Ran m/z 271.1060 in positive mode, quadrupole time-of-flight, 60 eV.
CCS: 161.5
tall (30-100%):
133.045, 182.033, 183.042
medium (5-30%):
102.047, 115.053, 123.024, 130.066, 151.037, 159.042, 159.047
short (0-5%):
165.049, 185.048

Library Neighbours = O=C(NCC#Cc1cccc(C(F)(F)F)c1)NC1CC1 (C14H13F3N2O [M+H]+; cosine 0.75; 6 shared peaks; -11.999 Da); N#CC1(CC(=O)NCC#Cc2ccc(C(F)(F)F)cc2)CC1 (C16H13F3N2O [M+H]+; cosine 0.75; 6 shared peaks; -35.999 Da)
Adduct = [M+H]+
Neutral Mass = 270.0980
Candidate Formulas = C8H19N2O6P (+2.4 ppm), C13H13F3N2O (+2.7 ppm), C12H24Cl2S (+4.2 ppm), C6H10F4N8 (+8.4 ppm), C8H20ClN4O2P (-9.3 ppm); 30 CHNOPSFCl formulas within 10 ppm
Formula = C13H13F3N2O
Groups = urea; benzene ring; trifluoromethyl; alkyne
Smiles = C(#Cc1cccc(C(F)(F)F)c1)CNC(=O)NCC
